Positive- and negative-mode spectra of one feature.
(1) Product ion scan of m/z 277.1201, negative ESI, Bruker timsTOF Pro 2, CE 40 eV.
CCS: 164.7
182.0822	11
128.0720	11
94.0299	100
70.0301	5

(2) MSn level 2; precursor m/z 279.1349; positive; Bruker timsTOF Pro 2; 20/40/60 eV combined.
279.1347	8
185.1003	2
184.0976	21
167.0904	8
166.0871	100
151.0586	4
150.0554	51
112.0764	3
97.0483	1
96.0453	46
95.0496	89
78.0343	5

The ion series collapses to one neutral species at 278.1274 from 277.1201 as [M-H]-; 278.1276 from 279.1349 as [M+H]+.
Q: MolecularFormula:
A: C14H18N2O4
Q: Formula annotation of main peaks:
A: from the [M+H]+ precursor, 184.0976 C9H14NO3+, 166.0871 C9H12NO2+, 150.0554 C8H8NO2+, 96.0453 C5H6NO+, 95.0496 C6H7O+
Q: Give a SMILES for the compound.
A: O=C(CCn1ccccc1=O)NC1CCCC1C(=O)O
